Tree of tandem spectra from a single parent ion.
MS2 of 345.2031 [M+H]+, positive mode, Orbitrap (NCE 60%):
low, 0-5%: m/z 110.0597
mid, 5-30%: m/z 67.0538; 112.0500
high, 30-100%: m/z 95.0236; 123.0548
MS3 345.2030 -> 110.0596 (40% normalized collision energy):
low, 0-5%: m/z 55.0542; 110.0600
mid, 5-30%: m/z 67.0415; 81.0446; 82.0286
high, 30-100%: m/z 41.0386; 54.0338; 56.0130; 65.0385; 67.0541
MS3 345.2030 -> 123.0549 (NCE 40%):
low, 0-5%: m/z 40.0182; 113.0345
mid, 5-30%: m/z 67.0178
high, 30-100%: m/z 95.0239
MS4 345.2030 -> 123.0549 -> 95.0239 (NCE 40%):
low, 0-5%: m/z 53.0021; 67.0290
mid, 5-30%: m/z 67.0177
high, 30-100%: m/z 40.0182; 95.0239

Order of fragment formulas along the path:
C17H25N6O2+ -(C11H17N5O)-> C6H8NO+
C17H25N6O2+ -(C11H18N4O)-> C6H7N2O+ -(C2H4)-> C4H3N2O+
Q: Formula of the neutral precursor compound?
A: C17H24N6O2
Q: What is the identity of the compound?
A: 3-ETHOXY-N-[1-(1-ETHYL-1H-PYRAZOLE-5-CARBONYL)PIPERIDIN-4-YL]PYRAZIN-2-AMINE
Q: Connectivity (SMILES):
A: CCOc1nccnc1NC1CCN(C(=O)c2ccnn2CC)CC1
